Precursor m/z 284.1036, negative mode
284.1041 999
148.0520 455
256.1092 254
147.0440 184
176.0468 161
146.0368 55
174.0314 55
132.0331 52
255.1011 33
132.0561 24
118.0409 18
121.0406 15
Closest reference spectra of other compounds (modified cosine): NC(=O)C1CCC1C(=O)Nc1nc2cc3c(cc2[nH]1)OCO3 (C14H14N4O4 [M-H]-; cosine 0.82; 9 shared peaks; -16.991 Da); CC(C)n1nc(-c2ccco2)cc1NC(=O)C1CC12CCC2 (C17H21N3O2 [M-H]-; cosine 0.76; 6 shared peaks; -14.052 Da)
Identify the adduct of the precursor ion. [M-H]-
Monoisotopic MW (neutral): 285.1113
Possible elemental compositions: C15H15N3O3 (-1.6 ppm), C8H15N9OS (-4.0 ppm), C8H21ClN5O2P (-4.4 ppm); 27 CHNOPSFCl formulas within 10 ppm
What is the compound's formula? C15H15N3O3
Which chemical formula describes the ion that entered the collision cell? C15H14N3O3-
Formula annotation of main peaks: 256.1092 C14H14N3O2-; 176.0468 C8H6N3O2-; 174.0314 C8H4N3O2-; 148.0520 C7H6N3O-; 146.0368 C7H4N3O-
Determine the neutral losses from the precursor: CO (carbon monoxide) to 256.1092
Structure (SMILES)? O=C(Nc1nc2cc3c(cc2[nH]1)OCO3)C1C2CCCC21
Instrument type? Bruker timsTOF Pro 2
Which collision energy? stepped 20/40/60 eV
Collision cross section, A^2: 168.4
